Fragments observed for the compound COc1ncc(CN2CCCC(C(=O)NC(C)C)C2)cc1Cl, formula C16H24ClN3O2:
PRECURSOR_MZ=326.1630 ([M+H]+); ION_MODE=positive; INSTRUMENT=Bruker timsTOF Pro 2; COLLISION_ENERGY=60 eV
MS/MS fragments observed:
86.9999 | 100 / 92.0498 | 4 "C6H6N+" / 93.0579 | 4 "C6H7N+" / 114.9949 | 14 / 127.0186 | 2 / 128.0265 | 13 "C6H7ClN+" / 156.0214 | 38 "C7H7ClNO+"
